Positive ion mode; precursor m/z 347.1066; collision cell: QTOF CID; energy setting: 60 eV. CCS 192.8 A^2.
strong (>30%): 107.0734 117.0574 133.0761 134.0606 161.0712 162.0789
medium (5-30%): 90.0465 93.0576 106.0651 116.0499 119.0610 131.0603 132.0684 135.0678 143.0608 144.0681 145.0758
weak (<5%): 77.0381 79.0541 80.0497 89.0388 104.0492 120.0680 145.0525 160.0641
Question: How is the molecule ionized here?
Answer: [M+H]+
Question: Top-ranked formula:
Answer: C17H18N2O4S
Question: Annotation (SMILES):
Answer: CCOc1ccc(S(=O)(=O)Nc2ccc3c(c2)CCC(=O)N3)cc1
